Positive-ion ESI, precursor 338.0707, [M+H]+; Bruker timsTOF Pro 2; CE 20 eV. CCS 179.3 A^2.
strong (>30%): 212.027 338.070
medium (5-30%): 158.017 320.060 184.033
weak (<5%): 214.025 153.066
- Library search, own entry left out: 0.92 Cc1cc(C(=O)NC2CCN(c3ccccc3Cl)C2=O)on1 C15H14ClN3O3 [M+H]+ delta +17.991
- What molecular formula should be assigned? C15H13ClFN3O3
- What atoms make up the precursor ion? C15H14ClFN3O3+
- Proposed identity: N-[1-(3-chloro-4-fluorophenyl)-2-oxopyrrolidin-3-yl]-3-methyl-1,2-oxazole-5-carboxamide
- In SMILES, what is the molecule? Cc1cc(C(=O)NC2CCN(c3ccc(F)c(Cl)c3)C2=O)on1
